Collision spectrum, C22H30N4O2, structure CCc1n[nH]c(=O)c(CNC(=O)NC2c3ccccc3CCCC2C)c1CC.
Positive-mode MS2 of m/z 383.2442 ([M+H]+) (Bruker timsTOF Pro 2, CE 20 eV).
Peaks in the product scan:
Mz: 383.245 I: 90 ion: C22H31N4O2+
Mz: 225.135 I: 459 ion: C10H17N4O2+
Mz: 208.108 I: 940 ion: C10H14N3O2+
Mz: 182.129 I: 1000 ion: C9H16N3O+
Mz: 165.102 I: 125 ion: C9H13N2O+
Mz: 159.117 I: 336 ion: C12H15+
Mz: 117.070 I: 71 ion: C9H9+
CCS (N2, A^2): 192.8
